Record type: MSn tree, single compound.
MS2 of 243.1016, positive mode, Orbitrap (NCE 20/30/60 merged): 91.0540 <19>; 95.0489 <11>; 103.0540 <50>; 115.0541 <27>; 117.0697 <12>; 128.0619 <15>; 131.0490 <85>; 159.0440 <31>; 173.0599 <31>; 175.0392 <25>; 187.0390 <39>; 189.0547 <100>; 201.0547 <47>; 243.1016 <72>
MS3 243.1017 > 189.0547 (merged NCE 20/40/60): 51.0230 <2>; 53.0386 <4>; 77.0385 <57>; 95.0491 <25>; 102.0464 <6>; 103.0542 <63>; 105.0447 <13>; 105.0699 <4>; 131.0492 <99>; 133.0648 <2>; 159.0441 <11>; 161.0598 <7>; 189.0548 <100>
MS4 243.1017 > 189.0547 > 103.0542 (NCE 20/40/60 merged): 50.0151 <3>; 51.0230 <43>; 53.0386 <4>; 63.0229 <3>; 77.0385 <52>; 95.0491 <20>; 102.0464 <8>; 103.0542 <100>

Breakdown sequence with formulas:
C15H15O3+ -(C4H6)-> C11H9O3+ -(C3H2O3)-> C8H7+
Q: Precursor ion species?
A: [M+H-H2O]+
Q: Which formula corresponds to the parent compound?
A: C15H16O4
Q: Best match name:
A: Auraptenol
Q: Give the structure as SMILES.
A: C=C(C)C(O)Cc1c(OC)ccc2ccc(=O)oc12
Q: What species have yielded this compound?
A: Murraya paniculata, Cnidium monnieri and others
